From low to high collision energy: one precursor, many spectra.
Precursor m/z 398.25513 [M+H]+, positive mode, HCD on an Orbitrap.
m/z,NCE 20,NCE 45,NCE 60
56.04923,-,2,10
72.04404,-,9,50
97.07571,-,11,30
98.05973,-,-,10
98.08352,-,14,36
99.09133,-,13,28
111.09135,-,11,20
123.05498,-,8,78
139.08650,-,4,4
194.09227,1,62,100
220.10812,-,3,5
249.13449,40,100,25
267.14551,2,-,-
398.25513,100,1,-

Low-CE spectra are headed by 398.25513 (C22H32N5O2+); high-CE spectra are headed by 194.09227 (C9H12N3O2+).
Which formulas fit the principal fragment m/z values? 249.13449 C12H17N4O2+; 194.09227 C9H12N3O2+; 123.05498 C6H7N2O+; 111.09135 C6H11N2+; 99.09133 C5H11N2+; 98.08352 C5H10N2+; 98.05973 C5H8NO+; 97.07571 C5H9N2+
What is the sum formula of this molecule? C22H31N5O2
Proposed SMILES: CCCCN(C(=O)Cn1nc(C(=O)N2CCN(C)CC2)cc1C)c1ccccc1
